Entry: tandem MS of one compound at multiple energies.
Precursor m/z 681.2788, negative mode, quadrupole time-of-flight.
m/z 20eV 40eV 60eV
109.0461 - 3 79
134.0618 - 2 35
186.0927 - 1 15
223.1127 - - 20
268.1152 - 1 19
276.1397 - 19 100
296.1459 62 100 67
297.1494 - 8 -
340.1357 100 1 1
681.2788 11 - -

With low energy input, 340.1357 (C20H19FNO3-) is the prominent product ion; with high energy input, 276.1397 (C19H18NO-) is.
How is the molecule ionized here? [2M-H]-. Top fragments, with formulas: 340.1357 C20H19FNO3-; 296.1459 C19H19FNO-; 276.1397 C19H18NO-; 186.0927 C12H12NO-; 109.0461 C7H6F-. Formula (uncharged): C20H20FNO3. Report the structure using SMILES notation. c1(F)cccc(CC2(NC(=O)c3cccc(CC(=O)O)c3)CCC2)c1.
